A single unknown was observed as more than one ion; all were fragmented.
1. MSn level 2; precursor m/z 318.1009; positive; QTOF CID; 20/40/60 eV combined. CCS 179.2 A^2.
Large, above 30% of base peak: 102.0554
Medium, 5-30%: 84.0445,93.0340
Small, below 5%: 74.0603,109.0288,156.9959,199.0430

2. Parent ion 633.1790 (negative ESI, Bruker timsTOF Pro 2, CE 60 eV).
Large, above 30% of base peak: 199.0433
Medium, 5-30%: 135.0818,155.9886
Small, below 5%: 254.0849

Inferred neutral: 317.0936 from 318.1009 as [M+H]+; 317.0931 from 633.1790 as [2M-H]-
FORMULA: C13H19NO6S
FRAGMENTS: from the [2M-H]- precursor, 199.0433 C9H11O3S-, 155.9886 C6H4O3S-, 135.0818 C9H11O-
SMILES: CC(C)Oc1ccc(S(=O)(=O)NC(C(=O)O)C(C)O)cc1
